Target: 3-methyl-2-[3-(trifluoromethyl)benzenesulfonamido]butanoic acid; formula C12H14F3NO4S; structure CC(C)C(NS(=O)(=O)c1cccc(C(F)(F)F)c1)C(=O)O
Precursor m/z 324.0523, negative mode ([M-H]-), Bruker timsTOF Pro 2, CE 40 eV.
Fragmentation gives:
- HIGH [above 30% of base peak]: 145.0272 [C7H4F3-]; 224.0015; 160.0388
- MID [5-30%]: 208.9894 [C7H4F3O2S-]
- LOW [below 5%]: 161.0226
